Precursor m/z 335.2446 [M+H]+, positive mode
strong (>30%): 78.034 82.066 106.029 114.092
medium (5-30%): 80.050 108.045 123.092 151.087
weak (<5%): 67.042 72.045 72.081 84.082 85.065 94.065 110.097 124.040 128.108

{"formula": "C18H30N4O2", "fragments": "114.092 C6H12NO+; 106.029 C6H4NO+; 78.034 C5H4N+", "smiles": "COC1CC(CN2CCCC2)N(Cc2ccc(C(=O)N(C)C)[nH]2)C1", "instrument": "Bruker timsTOF Pro 2", "collision_energy": "60 eV", "ccs": "178.0"}
